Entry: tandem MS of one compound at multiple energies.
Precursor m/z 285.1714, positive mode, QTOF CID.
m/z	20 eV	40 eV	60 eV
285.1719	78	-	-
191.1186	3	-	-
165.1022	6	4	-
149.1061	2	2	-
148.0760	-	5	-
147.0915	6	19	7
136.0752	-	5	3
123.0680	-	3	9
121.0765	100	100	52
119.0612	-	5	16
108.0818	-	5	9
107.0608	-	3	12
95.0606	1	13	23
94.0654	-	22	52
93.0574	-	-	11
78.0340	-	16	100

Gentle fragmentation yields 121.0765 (C7H9N2+) as the main ion, while stronger fragmentation makes 78.0340 (C5H4N+) the main ion.
Adduct: [M+H]+
Fragments: 147.0915 C9H11N2+; 121.0765 C7H9N2+; 119.0612 C7H7N2+; 107.0608 C6H7N2+; 95.0606 C5H7N2+; 94.0654 C6H8N+; 93.0574 C6H7N+; 78.0340 C5H4N+
Formula: C16H20N4O
Name: 1-methyl-4-{[4-(pyridin-2-yl)piperazin-1-yl]methyl}-1,2-dihydropyridin-2-one
Smiles: Cn1ccc(CN2CCN(c3ccccn3)CC2)cc1=O
